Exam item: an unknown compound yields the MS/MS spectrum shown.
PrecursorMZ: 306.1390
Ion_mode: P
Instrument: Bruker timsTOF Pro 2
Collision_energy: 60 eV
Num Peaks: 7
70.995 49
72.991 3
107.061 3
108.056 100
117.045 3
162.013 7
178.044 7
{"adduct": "[M+H]+", "fragments": "178.044 C8H8N3S+; 162.013 C7H4N3S+; 107.061 C6H7N2+", "formula": "C14H19N5OS", "rdbe": "8", "smiles": "CC(=O)N1CCN(Cc2csc(-c3cnn(C)c3)n2)CC1"}
